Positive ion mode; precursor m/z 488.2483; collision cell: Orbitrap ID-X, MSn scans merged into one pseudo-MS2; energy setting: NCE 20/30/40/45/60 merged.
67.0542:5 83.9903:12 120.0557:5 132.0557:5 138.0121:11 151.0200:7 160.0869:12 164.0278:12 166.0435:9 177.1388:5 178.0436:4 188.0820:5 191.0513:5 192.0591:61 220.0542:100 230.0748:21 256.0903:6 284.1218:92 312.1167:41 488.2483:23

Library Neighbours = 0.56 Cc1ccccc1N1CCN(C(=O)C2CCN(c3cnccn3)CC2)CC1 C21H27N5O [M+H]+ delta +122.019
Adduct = [M+H]+
Neutral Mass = 487.2406
Candidate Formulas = C28H39ClNO2P (+0.7 ppm), C28H33N5OS (+0.9 ppm), C17H36ClF2N9OS (-2.0 ppm); 79 CHNOPSFCl formulas within 5 ppm
Formula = C28H33N5OS
Class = Piperazines
Name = 2-{3-[4-(3-METHYLPHENYL)PIPERAZINE-1-CARBONYL]PIPERIDIN-1-YL}-3-[(4-METHYLPHENYL)SULFANYL]PYRAZINE
Smiles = C1CN(C(=O)C2CCCN(c3nccnc3Sc3ccc(C)cc3)C2)CCN1c1cccc(C)c1
